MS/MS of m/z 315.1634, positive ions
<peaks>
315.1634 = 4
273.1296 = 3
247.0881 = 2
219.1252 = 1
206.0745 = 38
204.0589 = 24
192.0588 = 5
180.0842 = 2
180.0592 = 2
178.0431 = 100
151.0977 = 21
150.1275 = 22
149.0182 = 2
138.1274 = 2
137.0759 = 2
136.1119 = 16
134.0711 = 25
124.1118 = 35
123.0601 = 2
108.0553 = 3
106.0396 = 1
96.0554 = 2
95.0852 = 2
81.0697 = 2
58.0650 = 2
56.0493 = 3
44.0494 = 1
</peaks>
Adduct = [M+H]+
Formula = C17H22N4S
Fragments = 206.0745 C10H12N3S+, 178.0431 C8H8N3S+, 124.1118 C8H14N+
Smiles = Cc1csc2c(N3CC(N4CC5CCCC5C4)C3)ncnc12
Name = 1-{7-methylthieno[3,2-d]pyrimidin-4-yl}-3-{octahydrocyclopenta[c]pyrrol-2-yl}azetidine
Instrument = Orbitrap ID-X
Collision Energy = 45% (normalized)
